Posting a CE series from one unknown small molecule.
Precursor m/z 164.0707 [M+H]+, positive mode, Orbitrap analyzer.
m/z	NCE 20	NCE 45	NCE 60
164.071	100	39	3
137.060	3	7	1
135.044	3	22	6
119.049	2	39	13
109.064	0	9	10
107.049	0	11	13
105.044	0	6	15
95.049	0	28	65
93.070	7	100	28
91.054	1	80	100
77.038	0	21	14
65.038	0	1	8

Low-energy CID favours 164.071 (C9H10NO2+), whereas high-energy CID favours 91.054 (C7H7+).
{"fragments": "135.044 C8H7O2+; 119.049 C8H7O+; 107.049 C7H7O+; 95.049 C6H7O+; 93.070 C7H9+; 91.054 C7H7+; 77.038 C6H5+", "formula": "C9H9NO2", "smiles": "O=C(O)c1ccc2c(c1)CNC2", "name": "Isoindoline-5-carboxylic acid"}
